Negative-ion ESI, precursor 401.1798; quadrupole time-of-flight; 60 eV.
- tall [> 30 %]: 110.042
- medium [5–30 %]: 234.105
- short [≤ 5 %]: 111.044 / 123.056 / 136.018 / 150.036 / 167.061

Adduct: [M-H]-
Candidate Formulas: C21H24F2N4O2 (+0.9 ppm), C16H27FN6O3S (+5.3 ppm), C17H30ClF3N2O3 (-6.5 ppm), C27H22N4 (+6.5 ppm); 104 CHNOPSFCl formulas within 10 ppm
Formula: C21H24F2N4O2
Smiles: c1cc(NC(=O)CN2CCCN(CC(=O)Nc3ccc(F)cc3)CC2)ccc1F
Name: N-(4-fluorophenyl)-2-(4-{[(4-fluorophenyl)carbamoyl]methyl}-1,4-diazepan-1-yl)acetamide
